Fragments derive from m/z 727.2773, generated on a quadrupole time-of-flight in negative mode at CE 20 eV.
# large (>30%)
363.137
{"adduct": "[2M-H]-", "neutral_mass": "364.1423", "formula": "C21H20N2O4", "precursor_ion": "C42H39N4O8-", "fragments": "363.137 C21H19N2O4-"}
